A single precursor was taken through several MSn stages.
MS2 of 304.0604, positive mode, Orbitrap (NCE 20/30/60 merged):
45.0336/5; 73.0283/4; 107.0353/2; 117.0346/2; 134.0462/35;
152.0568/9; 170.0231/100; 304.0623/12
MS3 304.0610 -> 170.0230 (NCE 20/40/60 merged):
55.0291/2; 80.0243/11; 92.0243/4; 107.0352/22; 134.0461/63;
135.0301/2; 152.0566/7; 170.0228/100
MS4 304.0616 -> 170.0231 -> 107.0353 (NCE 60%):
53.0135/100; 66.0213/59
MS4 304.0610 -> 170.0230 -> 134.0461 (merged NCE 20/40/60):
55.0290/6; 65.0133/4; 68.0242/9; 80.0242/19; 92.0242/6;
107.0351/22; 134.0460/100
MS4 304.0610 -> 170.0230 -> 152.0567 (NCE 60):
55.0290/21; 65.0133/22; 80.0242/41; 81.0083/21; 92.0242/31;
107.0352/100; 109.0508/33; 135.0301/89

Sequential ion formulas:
C10H12ClFN5O3+ -(C5H7FO3)-> C5H5ClN5+ -(ClH)-> C5H4N5+
{"adduct": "[M+H]+", "formula": "C10H11ClFN5O3", "class": "Purine nucleosides / Purine 2-deoxyribonucleosides", "smiles": "Nc1nc(Cl)nc2c1ncn2C1OC(CO)C(O)C1F", "name": "Clofarabine"}
